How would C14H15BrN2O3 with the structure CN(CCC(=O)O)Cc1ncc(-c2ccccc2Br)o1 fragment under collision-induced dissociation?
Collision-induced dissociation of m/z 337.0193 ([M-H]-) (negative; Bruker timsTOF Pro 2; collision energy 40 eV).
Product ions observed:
m/z:
65.998 71.013 78.919 120.012 142.027 195.973 221.957
Abundance:
0.11 0.03 1.00 0.02 0.03 0.04 0.07
CCS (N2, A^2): 171.1
